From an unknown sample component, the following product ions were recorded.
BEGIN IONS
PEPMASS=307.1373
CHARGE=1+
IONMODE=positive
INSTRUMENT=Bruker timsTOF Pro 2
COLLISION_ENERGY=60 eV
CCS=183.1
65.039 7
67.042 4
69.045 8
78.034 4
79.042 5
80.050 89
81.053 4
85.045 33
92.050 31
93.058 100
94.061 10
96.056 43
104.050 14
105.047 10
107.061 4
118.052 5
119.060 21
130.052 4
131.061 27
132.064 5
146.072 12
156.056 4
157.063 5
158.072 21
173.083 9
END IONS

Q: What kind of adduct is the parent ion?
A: [M+H]+
Q: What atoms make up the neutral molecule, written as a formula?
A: C15H16F2N4O
Q: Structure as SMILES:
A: O=C(Nc1cnn(Cc2ccncc2)c1)C1CCC(F)(F)C1
Q: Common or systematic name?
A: 3,3-difluoro-N-{1-[(pyridin-4-yl)methyl]-1H-pyrazol-4-yl}cyclopentane-1-carboxamide
